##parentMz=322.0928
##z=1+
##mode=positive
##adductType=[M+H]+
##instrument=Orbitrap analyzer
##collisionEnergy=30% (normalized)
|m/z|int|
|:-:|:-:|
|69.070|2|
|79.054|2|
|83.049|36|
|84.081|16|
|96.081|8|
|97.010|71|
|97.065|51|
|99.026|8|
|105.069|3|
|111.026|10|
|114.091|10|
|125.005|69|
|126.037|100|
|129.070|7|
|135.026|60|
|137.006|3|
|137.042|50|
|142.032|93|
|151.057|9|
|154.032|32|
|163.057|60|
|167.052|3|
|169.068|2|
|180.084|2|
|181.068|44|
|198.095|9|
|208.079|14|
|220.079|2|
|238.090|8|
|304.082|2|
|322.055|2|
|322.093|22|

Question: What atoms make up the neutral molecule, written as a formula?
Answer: C16H19NO2S2
Question: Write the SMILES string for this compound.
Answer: O=C(Cc1cccs1)NCC1(c2cccs2)CCOCC1
